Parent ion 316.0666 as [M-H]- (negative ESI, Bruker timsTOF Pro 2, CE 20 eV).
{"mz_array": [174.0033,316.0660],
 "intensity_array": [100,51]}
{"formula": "C13H16FNO5S", "smiles": "O=C(O)C1(CNS(=O)(=O)c2ccc(F)cc2)CCOCC1"}
